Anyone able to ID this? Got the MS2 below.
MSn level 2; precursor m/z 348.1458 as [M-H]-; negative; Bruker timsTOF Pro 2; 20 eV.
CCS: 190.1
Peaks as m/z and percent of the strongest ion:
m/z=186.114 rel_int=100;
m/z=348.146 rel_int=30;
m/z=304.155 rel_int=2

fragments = 186.114 C9H16NO3-
formula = C18H23NO6
rdbe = 8
smiles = CCOC1CC(NC(=O)Cc2ccc3c(c2)OCO3)(C(=O)O)C1(C)C
